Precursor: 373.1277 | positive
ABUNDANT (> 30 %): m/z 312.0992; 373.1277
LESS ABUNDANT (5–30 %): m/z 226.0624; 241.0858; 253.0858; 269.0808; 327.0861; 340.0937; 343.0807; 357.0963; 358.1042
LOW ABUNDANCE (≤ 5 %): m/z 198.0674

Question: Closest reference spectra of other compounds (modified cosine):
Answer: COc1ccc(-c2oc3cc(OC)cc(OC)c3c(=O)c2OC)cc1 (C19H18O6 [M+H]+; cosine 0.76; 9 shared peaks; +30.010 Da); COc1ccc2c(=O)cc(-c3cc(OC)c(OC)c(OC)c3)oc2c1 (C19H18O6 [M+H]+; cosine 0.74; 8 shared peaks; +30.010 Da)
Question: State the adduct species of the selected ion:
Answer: [M+H]+
Question: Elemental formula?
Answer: C20H20O7
Question: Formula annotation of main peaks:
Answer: 357.0963 C19H17O7+, 343.0807 C18H15O7+, 340.0937 C19H16O6+, 327.0861 C18H15O6+, 312.0992 C18H16O5+
Question: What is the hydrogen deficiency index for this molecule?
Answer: 11
Question: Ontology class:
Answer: Phenylpropanoids and polyketides / Flavonoids
Question: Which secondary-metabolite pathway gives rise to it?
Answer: Shikimates and Phenylpropanoids; Flavonoids
Question: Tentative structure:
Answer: COc1cc(OC)c2c(=O)c(OC)c(-c3ccc(OC)c(OC)c3)oc2c1
Question: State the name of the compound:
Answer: Quercetin pentamethyl ether
Question: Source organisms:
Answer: Kaempferia parviflora, Melicope triphylla, Melicope subunifoliolata
Question: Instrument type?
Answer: Orbitrap ID-X, MSn scans merged into one pseudo-MS2
Question: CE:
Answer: stepped or merged NCE 20/40/45/60
